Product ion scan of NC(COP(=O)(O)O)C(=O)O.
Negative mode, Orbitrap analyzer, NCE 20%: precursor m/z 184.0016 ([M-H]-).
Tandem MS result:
strong (>30%): 96.9691 [H2O4P-]
medium (5-30%): 78.9585 [O3P-]
weak (<5%): 184.0011 [C3H7NO6P-]
